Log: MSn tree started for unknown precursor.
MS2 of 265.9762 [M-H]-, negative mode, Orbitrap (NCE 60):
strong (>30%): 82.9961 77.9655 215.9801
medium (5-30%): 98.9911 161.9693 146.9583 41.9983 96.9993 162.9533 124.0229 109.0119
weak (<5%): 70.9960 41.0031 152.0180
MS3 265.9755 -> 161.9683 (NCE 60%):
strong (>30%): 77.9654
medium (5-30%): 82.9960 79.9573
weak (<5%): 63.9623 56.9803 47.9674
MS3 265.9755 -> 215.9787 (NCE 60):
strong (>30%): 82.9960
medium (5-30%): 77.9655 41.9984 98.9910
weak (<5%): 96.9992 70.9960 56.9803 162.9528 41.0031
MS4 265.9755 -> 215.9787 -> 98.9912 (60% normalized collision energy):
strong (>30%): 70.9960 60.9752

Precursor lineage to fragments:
C8H6F2NO3S2- -(C4H2F2O)-> C4H4NO2S2-
C8H6F2NO3S2- -(CF2)-> C7H6NO3S2-
{"formula": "C8H7F2NO3S2", "smiles": "O=C(NS(=O)(=O)c1cccs1)C1CC1(F)F"}
